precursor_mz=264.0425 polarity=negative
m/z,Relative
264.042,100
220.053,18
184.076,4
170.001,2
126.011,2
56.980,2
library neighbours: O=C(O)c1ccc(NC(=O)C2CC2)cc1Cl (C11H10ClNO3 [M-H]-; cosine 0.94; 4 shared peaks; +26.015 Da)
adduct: [M-H]-
neutral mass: 265.0506
formula: C13H12ClNO3
precursor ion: C13H11ClNO3-
fragments: 220.053 C12H11ClNO-, 184.076 C12H10NO-
groups: carboxylic acid, amide, benzene ring, aryl chloride
smiles: O=C(O)c1ccc(NC(=O)C2CC=CC2)cc1Cl
instrument: Orbitrap ID-X
collision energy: NCE 20
